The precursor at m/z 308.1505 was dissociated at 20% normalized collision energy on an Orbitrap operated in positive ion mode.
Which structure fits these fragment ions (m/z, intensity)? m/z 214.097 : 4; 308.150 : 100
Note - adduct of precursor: [M+H]+
Formula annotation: C17H17N5O
Structural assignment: Cc1cnc(C(=O)Nc2cccc(-c3nc(C)c(C)[nH]3)c2)cn1
